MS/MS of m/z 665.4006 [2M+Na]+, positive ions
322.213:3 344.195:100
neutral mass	321.2052
formula	C17H27N3O3
fragments	344.195 C17H27N3NaO3+
instrument	Bruker timsTOF Pro 2
collision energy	20 eV
ccs	257.6
